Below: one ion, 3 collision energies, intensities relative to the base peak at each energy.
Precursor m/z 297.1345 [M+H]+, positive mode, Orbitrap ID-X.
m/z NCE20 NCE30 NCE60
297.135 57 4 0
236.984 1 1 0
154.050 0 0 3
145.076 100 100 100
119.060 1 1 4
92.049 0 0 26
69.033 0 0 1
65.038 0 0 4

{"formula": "C16H16N4O2", "smiles": "CC(NC(=O)c1cc(C2CC2)on1)c1nc2ccccc2[nH]1"}
